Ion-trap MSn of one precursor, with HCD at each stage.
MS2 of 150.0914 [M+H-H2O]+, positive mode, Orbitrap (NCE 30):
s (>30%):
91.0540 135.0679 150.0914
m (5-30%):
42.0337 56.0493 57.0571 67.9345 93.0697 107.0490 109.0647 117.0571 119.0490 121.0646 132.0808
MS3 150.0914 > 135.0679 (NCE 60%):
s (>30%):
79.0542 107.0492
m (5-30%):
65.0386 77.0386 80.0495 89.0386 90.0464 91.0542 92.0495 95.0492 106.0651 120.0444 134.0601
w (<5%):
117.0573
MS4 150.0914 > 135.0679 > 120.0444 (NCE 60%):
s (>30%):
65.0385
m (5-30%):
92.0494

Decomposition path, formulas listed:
C9H12NO+ -(CH3)-> C8H9NO+ -(CH3)-> C7H6NO+
1. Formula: C9H13NO2
2. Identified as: (-)-Synephrine
3. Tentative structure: CNCC(O)c1ccc(O)cc1
4. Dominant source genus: Citrus
